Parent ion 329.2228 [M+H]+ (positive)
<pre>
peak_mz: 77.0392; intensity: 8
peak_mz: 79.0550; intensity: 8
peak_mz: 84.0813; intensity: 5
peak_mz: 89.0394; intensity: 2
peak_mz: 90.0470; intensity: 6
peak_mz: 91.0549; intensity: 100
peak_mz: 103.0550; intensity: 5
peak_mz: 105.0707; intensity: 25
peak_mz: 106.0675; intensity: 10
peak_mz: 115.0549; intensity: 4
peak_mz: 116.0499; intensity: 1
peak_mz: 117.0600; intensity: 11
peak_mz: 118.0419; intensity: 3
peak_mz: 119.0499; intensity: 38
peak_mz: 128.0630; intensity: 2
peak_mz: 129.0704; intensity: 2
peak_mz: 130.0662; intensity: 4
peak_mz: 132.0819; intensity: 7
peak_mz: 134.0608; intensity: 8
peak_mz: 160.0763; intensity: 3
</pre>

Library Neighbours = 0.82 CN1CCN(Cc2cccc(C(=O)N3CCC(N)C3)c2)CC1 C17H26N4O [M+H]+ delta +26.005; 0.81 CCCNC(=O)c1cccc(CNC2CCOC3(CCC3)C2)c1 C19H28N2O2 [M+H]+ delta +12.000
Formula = C20H28N2O2
Fragments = 119.0499 C8H7O+; 117.0600 C8H7N+; 91.0549 C7H7+
Diagnostic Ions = 91.0549 = benzyl/tropylium; 84.0813 = tetrahydropyridinium (piperidine type); 77.0392 = phenyl
Smiles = O=C(NC1COCC1C1CC1)c1cccc(CN2CCCCC2)c1
Instrument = Bruker timsTOF Pro 2
Collision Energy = 60 eV
Ccs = 193.2
